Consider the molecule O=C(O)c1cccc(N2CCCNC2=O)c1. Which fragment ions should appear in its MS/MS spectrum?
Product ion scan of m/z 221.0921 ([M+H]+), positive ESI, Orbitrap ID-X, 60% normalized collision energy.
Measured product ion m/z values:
strong (>30%): 147.055 [C8H7N2O+]
medium (5-30%): 56.013 [C2H2NO+] 56.049 [C3H6N+] 92.049 [C6H6N+] 95.049 [C6H7O+] 104.049 [C7H6N+] 106.065 [C7H8N+] 118.065 [C8H8N+] 119.060 [C7H7N2+] 120.044 [C7H6NO+] 150.055 [C8H8NO2+] 175.087 [C10H11N2O+]
